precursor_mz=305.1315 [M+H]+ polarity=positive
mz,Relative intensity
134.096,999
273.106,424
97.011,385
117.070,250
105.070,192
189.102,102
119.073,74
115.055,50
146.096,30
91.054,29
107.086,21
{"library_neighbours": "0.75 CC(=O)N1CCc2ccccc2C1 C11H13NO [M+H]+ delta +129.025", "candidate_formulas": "C14H22FO4P (+0.8 ppm), C16H20N2O2S (-1.1 ppm), C10H19F3N2O5 (-1.3 ppm), C14H14F2N6 (-1.9 ppm), C9H23ClFN4O2P (+3.6 ppm); 23 CHNOPSFCl formulas within 5 ppm", "formula": "C16H20N2O2S", "smiles": "COC(CNC(=O)NCc1cccs1)c1ccccc1C", "instrument": "Orbitrap ID-X", "collision_energy": "NCE 15/20/60 merged"}
